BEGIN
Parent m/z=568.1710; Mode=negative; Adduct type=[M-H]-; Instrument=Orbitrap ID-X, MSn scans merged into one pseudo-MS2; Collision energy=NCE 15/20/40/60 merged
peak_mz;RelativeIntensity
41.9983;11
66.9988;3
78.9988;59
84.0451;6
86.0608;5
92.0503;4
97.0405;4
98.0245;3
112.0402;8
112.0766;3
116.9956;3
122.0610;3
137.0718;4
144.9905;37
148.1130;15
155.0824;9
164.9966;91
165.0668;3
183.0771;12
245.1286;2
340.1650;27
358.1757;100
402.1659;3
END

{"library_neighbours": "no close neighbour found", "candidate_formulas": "C26H27F4N3O7 (-0.4 ppm), C17H29F5N7O7P (-0.6 ppm), C15H33ClFN9O9S (-2.1 ppm), C24H39Cl2FN3O3PS (-4.9 ppm); 292 CHNOPSFCl formulas within 5 ppm", "formula": "C26H27F4N3O7", "precursor_ion": "C26H26F4N3O7-", "diagnostic_ions": "41.9983 = cyanate", "groups": "carboxylic acid; amide; ketone; benzene ring; aryl fluoride", "smiles": "CC(NC(=O)C(=O)Nc1ccccc1C(C)(C)C)C(=O)NC(CC(=O)O)C(=O)COc1c(F)c(F)cc(F)c1F", "name": "Emricasan"}
